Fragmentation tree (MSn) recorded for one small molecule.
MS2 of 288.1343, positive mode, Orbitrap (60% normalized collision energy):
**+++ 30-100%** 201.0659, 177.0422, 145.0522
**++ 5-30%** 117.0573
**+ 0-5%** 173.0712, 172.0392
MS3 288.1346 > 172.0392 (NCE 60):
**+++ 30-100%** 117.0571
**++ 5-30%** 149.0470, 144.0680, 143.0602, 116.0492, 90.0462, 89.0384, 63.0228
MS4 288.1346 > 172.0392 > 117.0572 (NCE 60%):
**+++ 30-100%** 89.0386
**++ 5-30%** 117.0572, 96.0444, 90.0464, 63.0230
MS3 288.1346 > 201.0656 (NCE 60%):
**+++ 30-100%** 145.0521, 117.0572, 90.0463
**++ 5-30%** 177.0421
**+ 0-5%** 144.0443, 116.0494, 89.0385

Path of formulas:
C15H18N3O3+ -(C5H12N2O)-> C10H6NO2+
C15H18N3O3+ -(C4H9NO)-> C11H9N2O2+
Question: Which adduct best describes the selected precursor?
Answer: [M+H]+
Question: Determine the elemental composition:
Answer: C15H17N3O3
Question: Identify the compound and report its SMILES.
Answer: CC(C)NC(=O)CNC(=O)c1ccnc(-c2ccco2)c1
